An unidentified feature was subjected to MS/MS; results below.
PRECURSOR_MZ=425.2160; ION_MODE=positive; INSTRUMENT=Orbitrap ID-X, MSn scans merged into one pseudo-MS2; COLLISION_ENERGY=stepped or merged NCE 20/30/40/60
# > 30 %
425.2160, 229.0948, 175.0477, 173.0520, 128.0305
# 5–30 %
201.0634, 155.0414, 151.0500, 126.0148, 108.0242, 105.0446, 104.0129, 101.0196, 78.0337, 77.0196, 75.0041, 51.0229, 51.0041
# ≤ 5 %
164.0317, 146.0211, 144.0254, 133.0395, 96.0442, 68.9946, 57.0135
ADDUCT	[M+H]+
PRECURSOR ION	C21H28F3N4O2+
FRAGMENTS	229.0948 C11H12F3N2+; 175.0477 C7H6F3N2+; 128.0305 C6H4F2N+
FORMULA	C21H27F3N4O2
RDBE	9
GROUPS	amide; tertiary amine; pyridine; piperidine; piperazine; trifluoromethyl; alkyne
SMILES	CC(=O)N1CCN(CC#CCOC2CCN(c3cccc(C(F)(F)F)n3)CC2)CC1
